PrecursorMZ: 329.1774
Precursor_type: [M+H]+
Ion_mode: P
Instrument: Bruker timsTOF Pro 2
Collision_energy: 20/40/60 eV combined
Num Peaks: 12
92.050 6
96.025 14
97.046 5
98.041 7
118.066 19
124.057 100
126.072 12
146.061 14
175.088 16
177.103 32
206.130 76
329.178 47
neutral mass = 328.1699
formula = C18H21FN4O
smiles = CC(NCC1CC(=O)N(C)C1c1cccnc1)c1cncc(F)c1
